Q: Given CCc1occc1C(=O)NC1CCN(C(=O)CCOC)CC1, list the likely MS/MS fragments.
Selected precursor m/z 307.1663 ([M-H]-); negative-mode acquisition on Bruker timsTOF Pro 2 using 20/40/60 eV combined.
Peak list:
[275.140, 100] C15H19N2O3- / [307.166, 19] C16H23N2O4- / [247.145, 8] C14H19N2O2- / [95.050, 7] C6H7O- / [221.129, 4] C12H17N2O2- / [260.117, 4] C14H16N2O3- / [292.143, 3] C15H20N2O4-
CCS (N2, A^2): 182.3
